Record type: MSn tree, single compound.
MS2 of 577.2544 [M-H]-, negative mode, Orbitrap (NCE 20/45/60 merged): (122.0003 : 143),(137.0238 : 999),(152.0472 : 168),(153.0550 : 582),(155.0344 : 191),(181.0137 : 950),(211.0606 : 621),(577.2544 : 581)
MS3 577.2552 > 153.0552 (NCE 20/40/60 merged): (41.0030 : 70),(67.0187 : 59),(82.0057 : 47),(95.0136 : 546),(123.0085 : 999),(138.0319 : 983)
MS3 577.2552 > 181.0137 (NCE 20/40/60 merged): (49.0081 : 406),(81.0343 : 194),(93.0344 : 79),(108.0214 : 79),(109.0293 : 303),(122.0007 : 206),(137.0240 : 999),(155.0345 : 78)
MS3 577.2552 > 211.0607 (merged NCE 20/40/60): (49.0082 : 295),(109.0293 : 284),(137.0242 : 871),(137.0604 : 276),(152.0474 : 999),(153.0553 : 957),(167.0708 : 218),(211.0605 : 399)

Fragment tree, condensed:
C32H37N2O8- -(C24H28N2O5)-> C8H9O3-
C32H37N2O8- -(C22H26N2O3)-> C10H11O5-
Formula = C32H38N2O8
Smiles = COC(=O)C1C2CC3c4[nH]c5ccccc5c4CCN3CC2CC(OC(=O)c2cc(OC)c(OC)c(OC)c2)C1OC
Name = Deserpidine
Main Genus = Rauvolfia
